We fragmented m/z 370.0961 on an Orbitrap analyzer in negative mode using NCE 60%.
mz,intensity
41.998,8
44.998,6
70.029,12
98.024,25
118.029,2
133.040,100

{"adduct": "[M-H]-", "formula": "C19H18ClN3O3", "class": "Organoheterocyclic compounds / Benzisoxazoles", "smiles": "O=C(CCC(=O)Nc1noc2ccccc12)NCCc1ccc(Cl)cc1", "name": "N-(1,2-BENZOXAZOL-3-YL)-N'-[2-(4-CHLOROPHENYL)ETHYL]BUTANEDIAMIDE"}
